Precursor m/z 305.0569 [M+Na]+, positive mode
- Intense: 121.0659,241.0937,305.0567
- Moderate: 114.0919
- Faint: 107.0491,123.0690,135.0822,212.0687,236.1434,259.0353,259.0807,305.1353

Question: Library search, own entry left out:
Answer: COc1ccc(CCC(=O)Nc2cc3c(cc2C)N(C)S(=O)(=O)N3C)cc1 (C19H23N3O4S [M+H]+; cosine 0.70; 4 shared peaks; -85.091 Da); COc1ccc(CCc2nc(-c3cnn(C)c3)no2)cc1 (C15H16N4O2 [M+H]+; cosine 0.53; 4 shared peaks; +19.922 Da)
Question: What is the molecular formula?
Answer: C12H14N2O4S
Question: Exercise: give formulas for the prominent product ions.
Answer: 121.0659 C8H9O+
Question: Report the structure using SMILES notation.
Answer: COc1cccc(CS(=O)(=O)Nc2cc(C)on2)c1
Question: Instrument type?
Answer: Bruker timsTOF Pro 2
Question: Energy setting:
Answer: 20 eV
Question: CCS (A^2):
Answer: 161.5
